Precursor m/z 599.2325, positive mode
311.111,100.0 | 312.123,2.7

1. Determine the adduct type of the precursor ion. [2M+Na]+
2. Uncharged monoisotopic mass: 288.1222
3. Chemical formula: C14H16N4O3
4. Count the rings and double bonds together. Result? 9
5. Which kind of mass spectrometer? Bruker timsTOF Pro 2
6. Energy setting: 20 eV
7. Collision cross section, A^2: 229.4
